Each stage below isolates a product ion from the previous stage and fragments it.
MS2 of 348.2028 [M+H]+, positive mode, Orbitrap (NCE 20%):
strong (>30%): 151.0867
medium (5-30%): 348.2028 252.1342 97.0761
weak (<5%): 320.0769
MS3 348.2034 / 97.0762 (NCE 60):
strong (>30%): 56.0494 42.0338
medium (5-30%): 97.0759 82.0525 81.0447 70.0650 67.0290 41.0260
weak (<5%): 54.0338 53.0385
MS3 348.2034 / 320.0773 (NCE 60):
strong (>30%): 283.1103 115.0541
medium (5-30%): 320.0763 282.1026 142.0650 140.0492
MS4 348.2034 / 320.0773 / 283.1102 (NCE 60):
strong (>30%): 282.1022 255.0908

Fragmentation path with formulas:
C17H26N5O3+, minus C12H17N3O3 gives C5H9N2+
C17H26N5O3+, minus CH16 gives C16H10N5O3+
1. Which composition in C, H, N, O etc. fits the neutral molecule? C17H25N5O3
2. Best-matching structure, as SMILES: Cc1cc(C)n(CCC(=O)N2CCCC(OCc3nc(C)no3)C2)n1
3. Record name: 3-(3,5-DIMETHYL-1H-PYRAZOL-1-YL)-1-{3-[(3-METHYL-1,2,4-OXADIAZOL-5-YL)METHOXY]PIPERIDIN-1-YL}PROPAN-1-ONE
